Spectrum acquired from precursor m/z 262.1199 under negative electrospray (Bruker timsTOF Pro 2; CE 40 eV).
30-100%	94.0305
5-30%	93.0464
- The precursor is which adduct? [M-H]-
- Anyone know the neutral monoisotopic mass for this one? 263.1270
- Elemental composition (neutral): C13H17N3O3
- Interpreted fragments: 94.0305 C5H4NO-; 93.0464 C5H5N2-
- Identify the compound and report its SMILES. O(CC(=O)NC1CCC(=O)NC1C)c1cccnc1
